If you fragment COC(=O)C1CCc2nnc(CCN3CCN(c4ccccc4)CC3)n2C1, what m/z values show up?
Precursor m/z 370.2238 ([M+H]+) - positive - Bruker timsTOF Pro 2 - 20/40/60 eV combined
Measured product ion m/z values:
70.0659 4
77.0391 2
104.0501 13
132.0813 34
160.1004 14
175.1237 100
208.1089 5
370.2244 92
CCS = 194.6
